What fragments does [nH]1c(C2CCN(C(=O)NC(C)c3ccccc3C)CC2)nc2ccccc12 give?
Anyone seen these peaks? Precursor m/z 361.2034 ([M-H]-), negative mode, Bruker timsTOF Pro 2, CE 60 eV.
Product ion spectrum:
faint (0-5%): 130.053 [C8H6N2-] / 131.061 [C8H7N2-] / 145.076 [C9H9N2-] / 157.077 [C10H9N2-] / 170.073 [C10H8N3-]
moderate (5-30%): 117.045 [C7H5N2-] / 143.061 [C9H7N2-] / 156.069 [C10H8N2-] / 169.077 [C11H9N2-] / 198.104 [C12H12N3-]
intense (30-100%): 200.119 [C12H14N3-]
